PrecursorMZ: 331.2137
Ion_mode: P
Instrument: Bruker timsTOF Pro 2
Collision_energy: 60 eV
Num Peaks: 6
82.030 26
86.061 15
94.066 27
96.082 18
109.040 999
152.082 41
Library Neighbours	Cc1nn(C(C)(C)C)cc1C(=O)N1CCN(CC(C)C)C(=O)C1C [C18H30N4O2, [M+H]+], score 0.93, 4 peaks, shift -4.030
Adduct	[M+H]+
Candidate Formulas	C11H26N10S (+0.5 ppm), C18H26N4O2 (+2.6 ppm), C15H30N4O2S (-7.6 ppm), C15H27F5N2 (-9.1 ppm); 20 CHNOPSFCl formulas within 10 ppm
Formula	C18H26N4O2
Fragments	152.082 C7H10N3O+; 109.040 C5H5N2O+
Smiles	c1ccc(C2COCCN2C(=O)c2cnn(C(C)(C)C)c2C)n1C
